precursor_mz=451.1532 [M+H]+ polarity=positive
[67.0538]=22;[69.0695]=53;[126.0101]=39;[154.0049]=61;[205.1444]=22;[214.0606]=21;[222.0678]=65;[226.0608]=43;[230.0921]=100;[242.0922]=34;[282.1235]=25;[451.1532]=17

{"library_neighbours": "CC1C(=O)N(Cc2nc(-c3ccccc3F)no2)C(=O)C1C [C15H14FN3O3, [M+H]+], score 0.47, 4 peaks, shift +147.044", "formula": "C24H23ClN4O3", "fragments": "282.1235 C16H16N3O2+; 242.0922 C13H12N3O2+; 230.0921 C12H12N3O2+; 226.0608 C12H8N3O2+; 222.0678 C12H13ClNO+; 154.0049 C7H5ClNO+; 126.0101 C6H5ClN+; 69.0695 C5H9+", "smiles": "COc1cc2ncc(C#N)c(N3CCC(C(=O)Nc4cccc(Cl)c4)CC3)c2cc1OC", "name": "N-(3-CHLOROPHENYL)-1-(3-CYANO-6,7-DIMETHOXYQUINOLIN-4-YL)PIPERIDINE-4-CARBOXAMIDE", "instrument": "Orbitrap ID-X", "collision_energy": "NCE 60%"}
